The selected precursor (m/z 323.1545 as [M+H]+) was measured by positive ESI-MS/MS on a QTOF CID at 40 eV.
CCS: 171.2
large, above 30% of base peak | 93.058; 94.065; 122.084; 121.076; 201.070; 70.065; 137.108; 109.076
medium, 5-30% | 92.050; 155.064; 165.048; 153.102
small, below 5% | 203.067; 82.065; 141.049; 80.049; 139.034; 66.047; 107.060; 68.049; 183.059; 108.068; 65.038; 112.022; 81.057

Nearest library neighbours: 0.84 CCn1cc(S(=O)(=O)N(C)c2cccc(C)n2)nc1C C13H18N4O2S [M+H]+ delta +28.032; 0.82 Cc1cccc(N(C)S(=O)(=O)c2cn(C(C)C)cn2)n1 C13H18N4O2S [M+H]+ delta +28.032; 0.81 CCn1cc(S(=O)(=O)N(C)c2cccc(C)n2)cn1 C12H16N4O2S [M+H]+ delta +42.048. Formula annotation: C15H22N4O2S. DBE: 7. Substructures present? sulfonamide; pyridine; pyrazole. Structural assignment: CCc1nn(C)c(CC)c1S(=O)(=O)N(C)c1cccc(C)n1.
